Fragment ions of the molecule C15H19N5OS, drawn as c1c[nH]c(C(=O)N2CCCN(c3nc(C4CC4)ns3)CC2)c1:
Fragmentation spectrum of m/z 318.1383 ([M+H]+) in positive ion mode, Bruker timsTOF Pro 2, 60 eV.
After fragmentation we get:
88.022 180,
94.030 999,
100.022 400,
101.018 242,
102.038 209,
113.017 547,
115.033 230,
127.033 517,
141.049 152,
154.044 235,
168.060 237,
225.118 137
Collision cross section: 167.5
